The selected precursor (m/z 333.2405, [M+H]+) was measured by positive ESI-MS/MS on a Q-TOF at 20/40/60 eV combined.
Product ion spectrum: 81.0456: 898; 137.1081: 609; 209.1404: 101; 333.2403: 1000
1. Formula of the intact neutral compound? C17H28N6O
2. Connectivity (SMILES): Cn1cnnc1CC1(O)CCCN(Cc2cnn(C(C)(C)C)c2)C1
3. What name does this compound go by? 1-[(1-tert-butyl-1H-pyrazol-4-yl)methyl]-3-[(4-methyl-4H-1,2,4-triazol-3-yl)methyl]piperidin-3-ol
